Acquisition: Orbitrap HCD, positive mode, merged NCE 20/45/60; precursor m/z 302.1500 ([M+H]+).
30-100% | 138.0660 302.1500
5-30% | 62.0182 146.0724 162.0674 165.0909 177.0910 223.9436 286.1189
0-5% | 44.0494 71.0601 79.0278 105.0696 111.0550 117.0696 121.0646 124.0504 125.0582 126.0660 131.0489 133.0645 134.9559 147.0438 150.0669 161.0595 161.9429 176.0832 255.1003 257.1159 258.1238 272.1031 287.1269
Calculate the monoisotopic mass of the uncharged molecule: 301.1426
From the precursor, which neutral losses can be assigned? CH3 (a methyl radical) to 287.1269
Suggest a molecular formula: C16H19N3O3
Sum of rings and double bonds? 9
Notes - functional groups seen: methoxy, benzene ring, pyrimidine
Elucidated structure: COc1cc(N2CCc3cc(OC)c(OC)cc3C2)ncn1
